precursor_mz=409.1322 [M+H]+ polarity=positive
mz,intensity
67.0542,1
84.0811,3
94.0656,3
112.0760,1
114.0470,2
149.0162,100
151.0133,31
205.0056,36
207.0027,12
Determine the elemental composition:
C23H21ClN2O3
Top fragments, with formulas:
205.0056 C11H6ClO2+, 149.0162 C9H6Cl+, 84.0811 C5H10N+
Structural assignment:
O=C(Nc1ccccc1)C1CCCN(C(=O)c2ccc(-c3ccccc3Cl)o2)C1
MS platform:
Bruker timsTOF Pro 2
Energy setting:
60 eV
CCS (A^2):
202.3
